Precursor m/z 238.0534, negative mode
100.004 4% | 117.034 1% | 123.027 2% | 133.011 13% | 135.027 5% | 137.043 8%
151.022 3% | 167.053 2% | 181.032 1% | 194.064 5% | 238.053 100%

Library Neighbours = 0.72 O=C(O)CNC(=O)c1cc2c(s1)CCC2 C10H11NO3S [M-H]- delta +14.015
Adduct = [M-H]-
Candidate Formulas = C8H11F2NO5 (+0.6 ppm), C11H13NO3S (-3.9 ppm), C9H7F2N5O (-5.0 ppm); 6 CHNOPSFCl formulas within 5 ppm
Formula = C11H13NO3S
Fragments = 194.064 C10H12NOS-, 137.043 C8H9S-, 135.027 C8H7S-, 133.011 C8H5S-, 100.004 C3H2NO3-
Neutral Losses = CO2 (carbon dioxide) to 194.064
Smiles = O=C(O)CNC(=O)c1cc2c(s1)CCCC2
Instrument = Orbitrap ID-X
Collision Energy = 20% (normalized)
